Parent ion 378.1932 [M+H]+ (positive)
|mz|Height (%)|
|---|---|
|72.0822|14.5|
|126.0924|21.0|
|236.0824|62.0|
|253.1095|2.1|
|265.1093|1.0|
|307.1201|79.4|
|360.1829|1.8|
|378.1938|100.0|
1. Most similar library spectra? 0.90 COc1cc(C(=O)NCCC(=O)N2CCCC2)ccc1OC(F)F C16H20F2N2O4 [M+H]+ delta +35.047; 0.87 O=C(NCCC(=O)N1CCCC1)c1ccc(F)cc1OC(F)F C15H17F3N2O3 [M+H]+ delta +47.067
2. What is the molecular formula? C21H23N5O2
3. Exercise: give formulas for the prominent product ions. 307.1201 C17H15N4O2+; 236.0824 C14H10N3O+; 126.0924 C7H12NO+
4. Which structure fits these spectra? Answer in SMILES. O=C(CCNC(=O)c1cnc2c(cnn2Cc2ccccc2)c1)N1CCCC1
5. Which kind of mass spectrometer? Bruker timsTOF Pro 2
6. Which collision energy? 20 eV
7. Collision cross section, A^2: 204.2
